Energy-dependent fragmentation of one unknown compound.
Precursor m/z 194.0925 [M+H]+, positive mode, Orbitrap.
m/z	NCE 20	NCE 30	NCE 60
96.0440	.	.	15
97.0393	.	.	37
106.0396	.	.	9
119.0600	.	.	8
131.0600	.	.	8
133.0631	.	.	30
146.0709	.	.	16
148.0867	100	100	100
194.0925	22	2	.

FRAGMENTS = 148.0867 C8H10N3+, 146.0709 C8H8N3+, 133.0631 C7H7N3+, 96.0440 C5H6NO+
FORMULA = C9H11N3O2
SMILES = O=C(O)C1CCCN1c1ncccn1
